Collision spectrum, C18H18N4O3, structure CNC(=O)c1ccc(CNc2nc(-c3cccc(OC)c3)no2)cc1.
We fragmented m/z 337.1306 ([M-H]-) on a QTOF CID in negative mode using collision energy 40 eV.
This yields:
data = [(91.055, 25, "C7H7-"), (104.038, 44), (118.029, 13, "C7H4NO-"), (119.051, 8, "C8H7O-"), (131.062, 7, "C8H7N2-"), (132.033, 40, "C7H4N2O-"), (132.046, 6, "C8H6NO-"), (133.053, 6), (134.061, 22, "C8H8NO-"), (148.077, 100, "C9H10NO-"), (159.057, 6, "C9H7N2O-"), (176.071, 6), (188.083, 94, "C10H10N3O-"), (189.068, 11, "C10H9N2O2-"), (204.078, 4, "C10H10N3O2-"), (265.086, 3), (322.105, 2, "C17H14N4O3-")]
Collision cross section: 192.4
